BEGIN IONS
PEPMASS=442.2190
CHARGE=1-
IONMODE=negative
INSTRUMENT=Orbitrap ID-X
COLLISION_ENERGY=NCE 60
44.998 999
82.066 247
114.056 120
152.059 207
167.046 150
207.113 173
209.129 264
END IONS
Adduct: [M+HCOO]-
Formula: C19H31N3O6
Class: Carboxylic acids and derivatives / Amino acids, peptides, and analogues
Smiles: CCCNC(=O)C1OC1C(=O)NC(C(=O)N1CCCC1C(=O)OC)C(C)CC
